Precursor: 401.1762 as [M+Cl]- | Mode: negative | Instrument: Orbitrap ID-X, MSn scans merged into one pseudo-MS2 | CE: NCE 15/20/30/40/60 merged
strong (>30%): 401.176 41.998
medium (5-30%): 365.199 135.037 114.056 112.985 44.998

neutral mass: 366.2067
neutral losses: ClH (hydrogen chloride) to 365.199
diagnostic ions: 41.998 = cyanate
formula: C18H27FN4O3
rdbe: 7
groups: amide, alcohol, aniline nitrogen, urea, benzene ring, aryl fluoride
smiles: C1CN(C(C)=O)CCN(c2ccc(F)cc2NC(=O)NC(C)(C)CO)C1
